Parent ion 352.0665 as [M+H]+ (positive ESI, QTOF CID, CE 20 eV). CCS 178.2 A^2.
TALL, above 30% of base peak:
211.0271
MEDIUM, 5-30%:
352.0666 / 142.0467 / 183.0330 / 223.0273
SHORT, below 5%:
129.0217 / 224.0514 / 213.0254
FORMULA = C16H12ClF2N3O2
GROUPS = amide; lactam; benzene ring; pyridine; aryl fluoride; aryl chloride
SMILES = O=C(Nc1ccc(Cl)cn1)C1CC(=O)N(c2ccc(F)cc2F)C1
